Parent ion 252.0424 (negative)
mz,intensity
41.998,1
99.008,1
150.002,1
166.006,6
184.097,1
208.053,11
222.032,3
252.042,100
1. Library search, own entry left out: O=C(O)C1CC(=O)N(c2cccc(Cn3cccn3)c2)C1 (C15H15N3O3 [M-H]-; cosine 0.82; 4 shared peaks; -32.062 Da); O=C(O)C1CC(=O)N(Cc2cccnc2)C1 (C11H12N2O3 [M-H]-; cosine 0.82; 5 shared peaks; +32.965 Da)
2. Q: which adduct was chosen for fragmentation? [M-H]-
3. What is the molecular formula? C12H12ClNO3
4. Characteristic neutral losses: CH2O (formaldehyde) to 222.032; CO2 (carbon dioxide) to 208.053
5. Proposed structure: c1cccc(Cl)c1CN1CC(C(=O)O)CC1=O
6. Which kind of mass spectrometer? Orbitrap ID-X
7. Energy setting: NCE 20/30/60 merged
